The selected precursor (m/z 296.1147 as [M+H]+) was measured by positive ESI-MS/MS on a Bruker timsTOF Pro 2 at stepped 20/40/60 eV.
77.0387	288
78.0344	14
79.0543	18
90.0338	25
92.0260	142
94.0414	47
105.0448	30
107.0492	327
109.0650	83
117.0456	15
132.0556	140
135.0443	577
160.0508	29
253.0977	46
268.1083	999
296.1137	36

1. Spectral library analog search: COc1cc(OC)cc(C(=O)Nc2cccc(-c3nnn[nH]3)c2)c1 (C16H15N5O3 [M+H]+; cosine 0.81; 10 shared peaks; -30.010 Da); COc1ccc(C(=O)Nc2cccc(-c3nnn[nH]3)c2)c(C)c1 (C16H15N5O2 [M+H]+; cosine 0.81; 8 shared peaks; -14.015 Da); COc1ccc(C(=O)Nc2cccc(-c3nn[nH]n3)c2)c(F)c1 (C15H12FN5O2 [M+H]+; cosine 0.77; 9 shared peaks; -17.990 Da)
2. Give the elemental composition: C15H13N5O2
3. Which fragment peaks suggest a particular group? 135.0443 = methylenedioxybenzyl or methoxybenzoyl, 77.0387 = phenyl
4. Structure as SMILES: O(C)c1cccc(C(=O)Nc2ccc(-c3nnn[nH]3)cc2)c1
5. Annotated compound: 3-methoxy-N-[4-(1H-1,2,3,4-tetrazol-5-yl)phenyl]benzamide
